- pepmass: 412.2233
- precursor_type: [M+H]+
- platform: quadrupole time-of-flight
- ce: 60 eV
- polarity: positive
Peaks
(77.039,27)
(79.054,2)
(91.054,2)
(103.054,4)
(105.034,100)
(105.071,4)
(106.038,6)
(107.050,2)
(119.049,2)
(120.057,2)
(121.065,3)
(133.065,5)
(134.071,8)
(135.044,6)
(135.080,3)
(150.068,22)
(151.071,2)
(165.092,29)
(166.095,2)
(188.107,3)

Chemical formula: C23H29N3O4. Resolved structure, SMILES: COc1ccc(CCNC(=O)NC2CCN(C(=O)c3ccccc3)CC2)cc1OC. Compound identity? 1-(1-benzoylpiperidin-4-yl)-3-[2-(3,4-dimethoxyphenyl)ethyl]urea.
